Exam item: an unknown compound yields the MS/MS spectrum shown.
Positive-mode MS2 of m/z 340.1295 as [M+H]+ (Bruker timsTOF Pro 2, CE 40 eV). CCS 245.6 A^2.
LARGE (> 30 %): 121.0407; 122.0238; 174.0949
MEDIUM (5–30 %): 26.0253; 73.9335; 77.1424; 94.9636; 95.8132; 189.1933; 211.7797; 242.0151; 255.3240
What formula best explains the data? C18H17N3O4. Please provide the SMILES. CC(NC(=O)c1ccc(C(=O)O)nc1)c1ccc2c(c1)CCC(=O)N2.
